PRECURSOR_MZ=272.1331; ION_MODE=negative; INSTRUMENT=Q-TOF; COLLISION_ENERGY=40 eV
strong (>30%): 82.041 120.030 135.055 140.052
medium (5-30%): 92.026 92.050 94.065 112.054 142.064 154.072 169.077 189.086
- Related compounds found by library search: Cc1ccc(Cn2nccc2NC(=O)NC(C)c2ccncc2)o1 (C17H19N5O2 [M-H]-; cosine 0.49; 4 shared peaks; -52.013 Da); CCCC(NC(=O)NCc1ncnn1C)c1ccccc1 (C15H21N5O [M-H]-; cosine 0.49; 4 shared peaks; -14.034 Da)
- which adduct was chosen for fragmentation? [M-H]-
- Neutral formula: C11H17F2N5O
- Best-matching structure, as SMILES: FC1(F)CCC(NC(=O)NCc2cnnn2C)CC1
